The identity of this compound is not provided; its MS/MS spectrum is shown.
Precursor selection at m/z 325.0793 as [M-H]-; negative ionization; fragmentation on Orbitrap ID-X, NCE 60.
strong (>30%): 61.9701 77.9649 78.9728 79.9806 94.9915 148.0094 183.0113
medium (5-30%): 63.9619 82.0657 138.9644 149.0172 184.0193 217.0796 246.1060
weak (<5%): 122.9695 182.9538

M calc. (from [M-H]-): 325.0793 + 1.0073 = 326.0866 Da
Neutral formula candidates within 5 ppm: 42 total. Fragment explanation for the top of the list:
C13H18N4O2S2 -1.7 ppm, 98%
C10H16F2N4O4S +1.7 ppm, 97%
C14H19N2O3PS +3.6 ppm, 98%
Tied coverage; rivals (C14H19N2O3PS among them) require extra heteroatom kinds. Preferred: C13H18N4O2S2, -1.7 ppm, RDBE 7.
Explained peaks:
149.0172 C7H5N2S-, loss of C6H12N2O2S
148.0094 C7H4N2S-, loss of C6H13N2O2S
94.9915 H3N2O2S-, loss of C13H14N2S
79.9806 H2NO2S-, loss of C13H15N3S
78.9728 HNO2S-, loss of C13H16N3S
77.9649 NO2S-, loss of C13H17N3S
61.9701 NOS-, loss of C13H17N3OS
Fragment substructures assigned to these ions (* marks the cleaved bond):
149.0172 *N(*)c1nc2ccccc2s1
148.0094 *N(*)c1nc2ccccc2s1
94.9915 *NS(N)(=O)=O
79.9806 *S(N)(=O)=O
The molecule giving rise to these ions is NS(=O)(=O)NCC1CCCN(c2nc3ccccc3s2)C1 (C13H18N4O2S2).
